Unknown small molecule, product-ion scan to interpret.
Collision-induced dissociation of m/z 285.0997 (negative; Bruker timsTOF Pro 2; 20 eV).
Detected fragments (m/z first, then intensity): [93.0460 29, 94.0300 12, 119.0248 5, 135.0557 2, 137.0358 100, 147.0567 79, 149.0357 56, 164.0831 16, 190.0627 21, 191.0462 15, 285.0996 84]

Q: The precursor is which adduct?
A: [M-H]-
Q: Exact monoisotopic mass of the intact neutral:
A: 286.1066
Q: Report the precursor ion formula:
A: C14H13N4O3-
Q: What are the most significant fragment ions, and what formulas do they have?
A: 190.0627 C9H8N3O2-, 149.0357 C7H5N2O2-, 147.0567 C8H7N2O-, 137.0358 C6H5N2O2-, 93.0460 C5H5N2-
Q: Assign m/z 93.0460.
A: C5H5N2-
Q: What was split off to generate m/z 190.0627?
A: C5H5NO
Q: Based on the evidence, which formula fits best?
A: C14H14N4O3
Q: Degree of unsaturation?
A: 10
Q: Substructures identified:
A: amide, phenol, pyridine
Q: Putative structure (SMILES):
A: n1cc(C(=O)NCCC(=O)Nc2ccncc2)ccc1O
